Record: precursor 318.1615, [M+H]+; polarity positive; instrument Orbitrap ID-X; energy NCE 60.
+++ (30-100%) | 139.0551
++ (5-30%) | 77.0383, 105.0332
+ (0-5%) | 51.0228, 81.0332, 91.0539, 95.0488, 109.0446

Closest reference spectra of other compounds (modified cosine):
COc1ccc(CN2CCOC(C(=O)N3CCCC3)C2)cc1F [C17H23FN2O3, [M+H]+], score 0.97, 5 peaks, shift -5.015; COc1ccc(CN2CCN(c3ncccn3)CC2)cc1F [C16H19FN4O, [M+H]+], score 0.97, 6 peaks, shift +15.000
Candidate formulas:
C17H20FN3O2 (+0.8 ppm), C12H21ClFN7 (+3.5 ppm), C12H20F5N3O (+5.0 ppm); 16 CHNOPSFCl formulas within 5 ppm
Candidate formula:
C17H20FN3O2
Annotate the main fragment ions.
139.0551 C8H8FO+; 105.0332 C7H5O+; 95.0488 C6H7O+; 77.0383 C6H5+
Canonical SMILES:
COc1ccc(Cn2cc3c(n2)CC(C)(C)CNC3=O)cc1F
